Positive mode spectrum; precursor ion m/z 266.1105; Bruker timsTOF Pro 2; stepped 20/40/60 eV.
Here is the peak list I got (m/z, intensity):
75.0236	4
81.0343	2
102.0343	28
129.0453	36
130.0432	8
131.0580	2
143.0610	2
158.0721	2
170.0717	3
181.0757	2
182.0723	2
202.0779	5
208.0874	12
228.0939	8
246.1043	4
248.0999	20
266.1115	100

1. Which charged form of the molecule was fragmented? [M+H]+
2. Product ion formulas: 248.0999 C13H12F2N3+; 246.1043 C13H13FN3O+; 208.0874 C13H10N3+; 202.0779 C11H9FN3+; 170.0717 C10H8N3+; 129.0453 C8H5N2+
3. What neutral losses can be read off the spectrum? H2O (water) to 248.0999; FH (hydrogen fluoride) to 246.1043
4. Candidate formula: C13H13F2N3O
5. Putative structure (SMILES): OCC1CC(F)(F)CN1c1cnc2ccccc2n1
6. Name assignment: [4,4-difluoro-1-(quinoxalin-2-yl)pyrrolidin-2-yl]methanol
